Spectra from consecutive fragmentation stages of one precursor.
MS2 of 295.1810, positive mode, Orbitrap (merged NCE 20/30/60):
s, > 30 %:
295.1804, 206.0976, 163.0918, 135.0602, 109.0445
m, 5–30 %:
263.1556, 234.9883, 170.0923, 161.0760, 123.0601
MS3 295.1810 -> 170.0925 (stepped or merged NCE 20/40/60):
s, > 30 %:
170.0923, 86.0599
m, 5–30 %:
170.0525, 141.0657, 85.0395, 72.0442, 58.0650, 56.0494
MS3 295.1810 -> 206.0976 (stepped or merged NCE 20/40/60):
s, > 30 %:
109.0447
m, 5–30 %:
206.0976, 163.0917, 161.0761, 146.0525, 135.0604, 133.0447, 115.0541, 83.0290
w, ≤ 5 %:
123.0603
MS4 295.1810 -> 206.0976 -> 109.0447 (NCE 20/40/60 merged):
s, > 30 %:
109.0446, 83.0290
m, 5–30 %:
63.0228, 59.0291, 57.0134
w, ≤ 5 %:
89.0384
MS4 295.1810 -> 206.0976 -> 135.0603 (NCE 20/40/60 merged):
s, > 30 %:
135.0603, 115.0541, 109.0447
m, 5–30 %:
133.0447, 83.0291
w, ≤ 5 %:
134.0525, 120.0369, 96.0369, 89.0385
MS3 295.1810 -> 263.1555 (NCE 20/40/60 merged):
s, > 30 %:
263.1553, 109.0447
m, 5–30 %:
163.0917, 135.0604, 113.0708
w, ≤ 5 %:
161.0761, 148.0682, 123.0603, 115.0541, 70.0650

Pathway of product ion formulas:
C16H24FN2O2+ -(C4H11NO)-> C12H13FNO+ -(C5H7NO)-> C7H6F+
C16H24FN2O2+ -(C4H11NO)-> C12H13FNO+ -(C3H5NO)-> C9H8F+
C16H24FN2O2+ -(CH4O)-> C15H20FN2O+
Selected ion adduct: [M+H]+
What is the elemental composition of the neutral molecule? C16H23FN2O2
SMILES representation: COCC(C)NC(=O)N1CCC(Cc2ccc(F)cc2)C1
